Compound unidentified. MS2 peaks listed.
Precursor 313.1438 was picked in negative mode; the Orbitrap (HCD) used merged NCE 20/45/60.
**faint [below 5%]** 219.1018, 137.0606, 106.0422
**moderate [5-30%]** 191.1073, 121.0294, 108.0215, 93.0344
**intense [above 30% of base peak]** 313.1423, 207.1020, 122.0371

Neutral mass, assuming [M-H]-: 313.1438 + 1.0073 = 314.1511 Da.
Tolerance 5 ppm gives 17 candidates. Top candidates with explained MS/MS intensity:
C14H23ClN4O2 +0.4 ppm, 100%
C13H23N4O3P +1.0 ppm, 100%
C9H20F2N6O4 -1.1 ppm, 87%
C19H22O4 -2.3 ppm, 100%
C12H19FN6O3 +2.6 ppm, 100%
Fragment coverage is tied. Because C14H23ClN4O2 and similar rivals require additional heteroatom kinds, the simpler C19H22O4 is chosen (-2.3 ppm; RDBE 9).
Diagnostic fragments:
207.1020 C12H15O3-, loss of C7H6O
191.1073 C12H15O2-, loss of C7H6O2
122.0371 C7H6O2-, loss of C12H15O2
121.0294 C7H5O2-, loss of C12H16O2
108.0215 C6H4O2-, loss of C13H17O2
106.0422 C7H6O-, loss of C12H15O3
93.0344 C6H5O-, loss of C13H16O3
How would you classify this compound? Linear diarylheptanoids
Correct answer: O=C(CCCCc1ccc(O)cc1)CCc1ccc(O)c(O)c1 with formula C19H22O4
